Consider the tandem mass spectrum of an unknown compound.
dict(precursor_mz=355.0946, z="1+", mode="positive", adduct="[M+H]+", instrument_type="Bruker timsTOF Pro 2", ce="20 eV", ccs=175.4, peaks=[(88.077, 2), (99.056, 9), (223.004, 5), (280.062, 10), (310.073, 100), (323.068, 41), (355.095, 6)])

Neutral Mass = 354.0861
Precursor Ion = C13H18F3N2O4S+
Fragments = 323.068 C12H14F3N2O3S+; 310.073 C12H15F3NO3S+; 280.062 C11H13F3NO2S+; 223.004 C8H6F3O2S+; 99.056 C4H7N2O+
Neutral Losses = CH4O (methanol) to 323.068; CH3NO (formamide (or NH3 + CO)) to 310.073
Formula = C13H17F3N2O4S
Rdbe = 5
Groups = amide; methoxy; sulfonamide; benzene ring; trifluoromethyl
Smiles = COCCN(CC(N)=O)S(=O)(=O)c1ccc(C)c(C(F)(F)F)c1
